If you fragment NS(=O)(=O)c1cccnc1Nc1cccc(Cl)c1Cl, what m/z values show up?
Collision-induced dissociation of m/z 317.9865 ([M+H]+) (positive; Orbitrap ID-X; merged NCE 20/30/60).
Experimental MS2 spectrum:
166.0522 4 C11H6N2+
167.0601 3 C11H7N2+
201.0210 2 C11H6ClN2+
202.0290 94 C11H7ClN2+
217.0163 3
218.0240 7
236.9978 19 C11H7Cl2N2+
251.9851 40
252.9930 48
265.9914 2
282.9494 3 C11H5Cl2N2OS+
300.9601 45 C11H7Cl2N2O2S+
317.9865 100 C11H10Cl2N3O2S+
